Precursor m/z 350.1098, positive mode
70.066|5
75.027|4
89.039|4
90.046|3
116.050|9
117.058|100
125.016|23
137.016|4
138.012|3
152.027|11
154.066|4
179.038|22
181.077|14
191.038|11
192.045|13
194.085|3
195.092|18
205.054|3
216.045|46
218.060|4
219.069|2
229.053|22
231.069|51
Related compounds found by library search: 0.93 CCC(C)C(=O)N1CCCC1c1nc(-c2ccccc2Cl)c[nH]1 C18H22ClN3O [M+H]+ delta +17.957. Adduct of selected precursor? [M+H]+. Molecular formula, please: C17H20ClN3OS. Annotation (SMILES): n1c(-c2ccccc2Cl)c[nH]c1C1CCCN1C(=O)C(C)SC. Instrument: Bruker timsTOF Pro 2. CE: 60 eV. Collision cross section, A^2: 181.9.
